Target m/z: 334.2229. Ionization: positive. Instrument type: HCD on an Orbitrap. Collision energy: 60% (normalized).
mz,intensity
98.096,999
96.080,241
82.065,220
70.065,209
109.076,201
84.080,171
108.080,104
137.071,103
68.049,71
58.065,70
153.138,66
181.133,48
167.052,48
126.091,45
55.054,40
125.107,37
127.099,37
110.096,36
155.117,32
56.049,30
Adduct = [M+H]+
Diagnostic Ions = 84.080 = tetrahydropyridinium (piperidine type)
Formula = C17H27N5O2
Rdbe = 7
Groups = amide, lactam, tertiary amine, pyrazole
Smiles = CCN1CCCC(N2CC(NC(=O)Cc3cc(C)nn3C)C2)C1=O
